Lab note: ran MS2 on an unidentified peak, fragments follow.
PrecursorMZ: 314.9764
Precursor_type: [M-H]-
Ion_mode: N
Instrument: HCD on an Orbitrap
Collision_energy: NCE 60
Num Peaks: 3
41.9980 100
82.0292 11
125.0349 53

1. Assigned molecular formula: C12H10Cl2N2O2S
2. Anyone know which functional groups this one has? thioether, benzene ring, pyrimidine, aryl chloride
3. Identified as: 6-{[(2,4-dichlorobenzyl)sulfanyl]methyl}-2,4(1H,3H)-pyrimidinedione
4. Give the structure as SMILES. O=c1cc(CSCc2ccc(Cl)cc2Cl)[nH]c(=O)[nH]1
